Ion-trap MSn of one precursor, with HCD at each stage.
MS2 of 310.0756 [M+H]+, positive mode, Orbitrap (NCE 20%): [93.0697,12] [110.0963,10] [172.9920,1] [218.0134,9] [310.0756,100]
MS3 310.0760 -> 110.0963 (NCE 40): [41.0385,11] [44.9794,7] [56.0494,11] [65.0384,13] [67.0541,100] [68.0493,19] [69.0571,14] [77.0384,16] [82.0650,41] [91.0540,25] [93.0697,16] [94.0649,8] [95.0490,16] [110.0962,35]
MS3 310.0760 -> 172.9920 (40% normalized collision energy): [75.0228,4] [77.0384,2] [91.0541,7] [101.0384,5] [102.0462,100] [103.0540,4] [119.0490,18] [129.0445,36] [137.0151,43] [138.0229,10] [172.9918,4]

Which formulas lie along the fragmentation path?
C16H18Cl2NO+ -(C9H6Cl2O)-> C7H12N+
C16H18Cl2NO+ -(C8H11NO)-> C8H7Cl2+
Question: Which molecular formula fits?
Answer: C16H17Cl2NO
Question: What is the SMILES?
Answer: O=C(CCc1ccc(Cl)cc1Cl)N1C2C=CCC1CC2
